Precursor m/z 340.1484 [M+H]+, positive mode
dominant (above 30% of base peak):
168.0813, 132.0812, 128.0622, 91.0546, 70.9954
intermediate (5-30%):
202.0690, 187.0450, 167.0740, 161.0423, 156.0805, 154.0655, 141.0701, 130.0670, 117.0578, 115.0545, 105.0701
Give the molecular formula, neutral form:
C19H21N3OS
Which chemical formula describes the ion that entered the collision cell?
C19H22N3OS+
Structure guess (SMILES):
N#CC1(C(=O)NCc2csc(CCc3ccccc3)n2)CCCC1
Which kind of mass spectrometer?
Bruker timsTOF Pro 2
Energy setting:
60 eV
CCS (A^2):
182.6
